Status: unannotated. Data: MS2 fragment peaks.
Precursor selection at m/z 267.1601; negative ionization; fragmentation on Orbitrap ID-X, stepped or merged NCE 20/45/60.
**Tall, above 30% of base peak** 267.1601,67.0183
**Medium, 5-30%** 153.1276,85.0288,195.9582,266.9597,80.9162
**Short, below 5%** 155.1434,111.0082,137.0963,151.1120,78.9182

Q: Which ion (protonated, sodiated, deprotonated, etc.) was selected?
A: [M-H]-
Q: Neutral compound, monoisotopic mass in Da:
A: 268.1675
Q: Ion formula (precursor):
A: C15H23O4-
Q: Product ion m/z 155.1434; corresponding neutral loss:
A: C5H4O3
Q: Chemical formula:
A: C15H24O4
Q: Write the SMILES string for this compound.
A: C1C(C(=O)O)C1C(=O)OC1CC(C)CCC1C(C)C
